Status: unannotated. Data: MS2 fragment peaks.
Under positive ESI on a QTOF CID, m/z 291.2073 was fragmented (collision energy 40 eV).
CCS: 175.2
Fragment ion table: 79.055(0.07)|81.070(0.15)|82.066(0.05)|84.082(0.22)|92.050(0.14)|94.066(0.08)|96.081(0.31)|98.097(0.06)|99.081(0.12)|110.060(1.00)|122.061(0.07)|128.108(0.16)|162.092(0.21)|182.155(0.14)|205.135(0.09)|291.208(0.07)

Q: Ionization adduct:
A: [M+H]+
Q: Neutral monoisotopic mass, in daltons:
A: 290.1994
Q: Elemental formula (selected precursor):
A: C17H27N2O2+
Q: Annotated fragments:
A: 162.092 C10H12NO+, 128.108 C7H14NO+, 110.060 C6H8NO+, 96.081 C6H10N+, 84.082 C5H10N+
Q: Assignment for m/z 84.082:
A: C5H10N+
Q: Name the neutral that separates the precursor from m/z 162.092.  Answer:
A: C7H15NO
Q: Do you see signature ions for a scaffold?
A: 84.082 = tetrahydropyridinium (piperidine type)
Q: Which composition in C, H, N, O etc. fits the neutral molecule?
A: C17H26N2O2
Q: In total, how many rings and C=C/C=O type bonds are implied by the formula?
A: 6
Q: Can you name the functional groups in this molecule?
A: tertiary amine; pyridine; piperidine
Q: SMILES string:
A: Cc1cccc(OC2CCN(C3CCOCC3C)CC2)n1
